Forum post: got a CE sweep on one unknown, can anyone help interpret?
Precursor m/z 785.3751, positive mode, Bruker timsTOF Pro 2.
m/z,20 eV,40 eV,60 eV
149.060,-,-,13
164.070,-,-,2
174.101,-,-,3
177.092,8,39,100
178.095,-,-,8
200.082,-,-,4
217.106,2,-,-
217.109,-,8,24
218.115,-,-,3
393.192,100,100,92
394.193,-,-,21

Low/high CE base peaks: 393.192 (C22H25N4O3+) / 177.092 (C11H13O2+).
PRECURSOR_TYPE: [2M+H]+
Formula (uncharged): C22H24N4O3
SMILES: CCOc1ccc2c(c1)C(NC(=O)c1ccc(-c3n[nH]c(CC)n3)cc1)CCO2
